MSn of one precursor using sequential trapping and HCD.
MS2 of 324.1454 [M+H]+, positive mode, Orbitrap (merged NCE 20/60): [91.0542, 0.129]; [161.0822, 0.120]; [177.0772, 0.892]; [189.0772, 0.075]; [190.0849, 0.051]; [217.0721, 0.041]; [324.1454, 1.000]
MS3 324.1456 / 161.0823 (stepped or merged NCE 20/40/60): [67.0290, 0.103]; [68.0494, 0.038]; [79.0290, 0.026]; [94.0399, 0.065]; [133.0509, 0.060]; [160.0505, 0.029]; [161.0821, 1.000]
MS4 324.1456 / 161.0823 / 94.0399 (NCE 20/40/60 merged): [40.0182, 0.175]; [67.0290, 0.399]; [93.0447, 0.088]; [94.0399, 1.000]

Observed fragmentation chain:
C17H18N5O2+, minus C9H9NO2 gives C8H9N4+
1. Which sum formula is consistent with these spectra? C17H17N5O2
2. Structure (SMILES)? O=C(Cn1cnc2nc3n(c2c1=O)CCC3)NCc1ccccc1
